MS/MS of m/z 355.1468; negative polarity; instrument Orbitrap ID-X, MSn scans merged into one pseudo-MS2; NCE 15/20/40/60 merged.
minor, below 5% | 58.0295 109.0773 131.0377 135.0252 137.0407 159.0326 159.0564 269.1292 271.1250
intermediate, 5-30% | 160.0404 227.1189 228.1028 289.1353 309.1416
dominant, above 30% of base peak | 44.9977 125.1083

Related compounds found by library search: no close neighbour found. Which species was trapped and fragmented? [M+HCOO]-. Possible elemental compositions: C10H22N4O7 (-0.8 ppm), C16H20F2N2O2 (-2.2 ppm), C17H24FO2P (-3.9 ppm), C18H24ClFO (-4.4 ppm); 14 CHNOPSFCl formulas within 5 ppm. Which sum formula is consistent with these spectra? C16H20F2N2O2. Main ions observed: 289.1353 C16H18FN2O2-; 227.1189 C14H15N2O-; 125.1083 C7H13N2-. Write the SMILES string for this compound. CC(=O)NC(CC(=O)NC1CCCC1)c1c(F)cccc1F.
